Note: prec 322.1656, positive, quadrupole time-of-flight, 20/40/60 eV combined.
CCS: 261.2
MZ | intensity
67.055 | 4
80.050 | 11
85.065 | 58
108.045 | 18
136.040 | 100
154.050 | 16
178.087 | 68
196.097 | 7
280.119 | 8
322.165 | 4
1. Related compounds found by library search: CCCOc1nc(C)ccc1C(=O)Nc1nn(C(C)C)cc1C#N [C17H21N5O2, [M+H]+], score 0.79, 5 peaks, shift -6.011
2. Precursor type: [M+H]+
3. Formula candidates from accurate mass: C17H23NO5 (+2.2 ppm), C12H23F4NO4 (+6.2 ppm), C16H24N3O2P (-7.1 ppm), C12H21F2N5O3 (-9.1 ppm); 26 CHNOPSFCl formulas within 10 ppm
4. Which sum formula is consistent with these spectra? C17H23NO5
5. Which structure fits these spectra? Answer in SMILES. CC(C)Oc1ccc(C(=O)O)cc1NC(=O)CC1CCCCO1
